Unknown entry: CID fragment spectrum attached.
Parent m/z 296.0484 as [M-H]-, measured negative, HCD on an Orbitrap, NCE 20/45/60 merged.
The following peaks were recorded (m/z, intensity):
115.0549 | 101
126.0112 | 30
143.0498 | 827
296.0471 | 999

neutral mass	297.0557
precursor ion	C17H11ClNO2-
fragments	143.0498 C10H7O-, 115.0549 C9H7-
formula	C17H12ClNO2
rdbe	12
class	Benzenoids > Naphthalenes > Naphthalenecarboxylic acids and derivatives
groups	amide; phenol; benzene ring; aryl chloride
smiles	O=C(Nc1ccc(Cl)cc1)c1cc2ccccc2cc1O
